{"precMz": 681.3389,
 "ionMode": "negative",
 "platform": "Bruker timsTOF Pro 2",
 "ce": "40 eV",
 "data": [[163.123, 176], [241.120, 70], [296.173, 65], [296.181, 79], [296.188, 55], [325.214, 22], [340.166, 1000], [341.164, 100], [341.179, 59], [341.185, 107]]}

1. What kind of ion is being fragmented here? [2M-H]-
2. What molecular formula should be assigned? C19H23N3O3
3. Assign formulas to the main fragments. 340.166 C19H22N3O3-, 163.123 C10H15N2-
4. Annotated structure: CC(C)Cn1ncc(C(=O)NCc2ccc(C(=O)O)cc2)c1C1CC1
